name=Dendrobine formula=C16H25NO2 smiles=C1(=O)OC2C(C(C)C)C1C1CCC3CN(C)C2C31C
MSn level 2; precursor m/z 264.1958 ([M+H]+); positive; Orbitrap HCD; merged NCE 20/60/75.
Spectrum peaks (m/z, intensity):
44.0492: 9
70.0647: 5
105.0694: 3
218.1902: 3
264.1958: 100
